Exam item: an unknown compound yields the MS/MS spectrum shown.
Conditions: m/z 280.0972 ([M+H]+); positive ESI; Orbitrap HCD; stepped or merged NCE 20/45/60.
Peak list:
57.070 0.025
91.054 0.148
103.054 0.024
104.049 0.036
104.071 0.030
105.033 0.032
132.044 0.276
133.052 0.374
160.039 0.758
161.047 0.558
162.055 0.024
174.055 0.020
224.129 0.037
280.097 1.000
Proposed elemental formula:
C17H13NO3
Tentative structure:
O=C(COc1cccc2c(=O)[nH]ccc12)c1ccccc1
